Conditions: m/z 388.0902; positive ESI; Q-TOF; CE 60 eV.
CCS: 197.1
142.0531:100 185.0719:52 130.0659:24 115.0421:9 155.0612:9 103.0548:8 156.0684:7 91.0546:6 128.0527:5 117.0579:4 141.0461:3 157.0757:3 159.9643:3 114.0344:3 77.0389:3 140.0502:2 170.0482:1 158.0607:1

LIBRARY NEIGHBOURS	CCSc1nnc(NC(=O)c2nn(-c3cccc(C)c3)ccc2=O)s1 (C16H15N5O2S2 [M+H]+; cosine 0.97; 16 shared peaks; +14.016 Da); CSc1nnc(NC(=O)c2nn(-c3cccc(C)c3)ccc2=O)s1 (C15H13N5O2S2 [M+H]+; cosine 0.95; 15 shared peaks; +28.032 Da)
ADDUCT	[M+H]+
NEUTRAL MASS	387.0824
FORMULA	C17H17N5O2S2
GROUPS	amide; thioether; benzene ring
SMILES	CCCSc1nnc(NC(=O)c2nn(-c3cccc(C)c3)ccc2=O)s1
NAME	1-(3-methylphenyl)-4-oxo-N-[5-(propylsulfanyl)-1,3,4-thiadiazol-2-yl]-1,4-dihydropyridazine-3-carboxamide
